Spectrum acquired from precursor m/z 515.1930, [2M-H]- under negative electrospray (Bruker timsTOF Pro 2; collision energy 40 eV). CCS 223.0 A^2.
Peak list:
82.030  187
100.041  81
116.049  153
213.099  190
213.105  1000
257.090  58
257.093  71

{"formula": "C14H14N2O3", "smiles": "O=C(O)C1CN(C(=O)Cn2ccc3ccccc32)C1"}
